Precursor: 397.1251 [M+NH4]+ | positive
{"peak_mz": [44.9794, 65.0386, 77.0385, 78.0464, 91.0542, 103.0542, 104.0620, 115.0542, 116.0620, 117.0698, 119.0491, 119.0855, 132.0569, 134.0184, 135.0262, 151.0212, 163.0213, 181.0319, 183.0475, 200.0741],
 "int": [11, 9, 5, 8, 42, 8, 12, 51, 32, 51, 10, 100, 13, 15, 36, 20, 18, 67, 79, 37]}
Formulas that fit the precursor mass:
C18H21NO4S2 (+0.2 ppm), C18H13N5O5 (-1.0 ppm), C13H14ClN9O3 (+1.2 ppm), C11H27ClN3O3PS2 (-1.9 ppm), C12H19Cl2N7O3 (-3.6 ppm); 66 CHNOPSFCl formulas within 5 ppm
MolecularFormula:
C18H21NO4S2
Report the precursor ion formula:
C18H25N2O4S2+
Key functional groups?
sulfone; sulfonamide; benzene ring
Propose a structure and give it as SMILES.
Cc1ccc(CCS(=O)(=O)NC2CS(=O)(=O)Cc3ccccc32)cc1
Instrument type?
Orbitrap ID-X, MSn scans merged into one pseudo-MS2
Collision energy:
NCE 15/20/40/60 merged
